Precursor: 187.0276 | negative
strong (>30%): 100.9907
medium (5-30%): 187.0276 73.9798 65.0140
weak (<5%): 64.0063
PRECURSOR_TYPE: [M-H]-. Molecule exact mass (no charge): 188.0353. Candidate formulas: C6H9N2O3P (-1.1 ppm), C5H5FN4O3 (+1.6 ppm), C7H9ClN2O2 (-2.0 ppm). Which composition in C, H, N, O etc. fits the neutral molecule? C7H9ClN2O2. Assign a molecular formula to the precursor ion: C7H8ClN2O2-. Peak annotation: 100.9907 C3H2ClN2-; 65.0140 C3HN2-. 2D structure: c1(Cl)cnn(CC(C)C(=O)O)c1. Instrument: Orbitrap ID-X. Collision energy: stepped or merged NCE 15/20/60.
